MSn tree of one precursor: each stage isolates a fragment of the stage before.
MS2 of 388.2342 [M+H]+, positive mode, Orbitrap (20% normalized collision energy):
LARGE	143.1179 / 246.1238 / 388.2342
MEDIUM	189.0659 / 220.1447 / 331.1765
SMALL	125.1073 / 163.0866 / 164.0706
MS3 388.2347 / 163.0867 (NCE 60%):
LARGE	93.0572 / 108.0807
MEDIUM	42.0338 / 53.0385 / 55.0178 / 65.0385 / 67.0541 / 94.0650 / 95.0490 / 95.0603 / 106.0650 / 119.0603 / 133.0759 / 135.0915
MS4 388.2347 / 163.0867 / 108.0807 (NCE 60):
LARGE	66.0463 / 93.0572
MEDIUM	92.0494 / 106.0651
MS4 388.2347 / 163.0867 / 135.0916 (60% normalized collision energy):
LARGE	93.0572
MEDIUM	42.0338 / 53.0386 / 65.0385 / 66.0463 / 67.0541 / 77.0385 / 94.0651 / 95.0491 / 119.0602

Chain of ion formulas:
C20H30N5O3+, minus C11H19N3O2 gives C9H11N2O+, minus C2HNO gives C7H10N+
C20H30N5O3+, minus C11H19N3O2 gives C9H11N2O+, minus CO gives C8H11N2+
{"formula": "C20H29N5O3", "smiles": "Cn1cncc1C1C(C(=O)N2CCCC(CC(N)=O)C2)CCC(=O)N1C1CC1"}
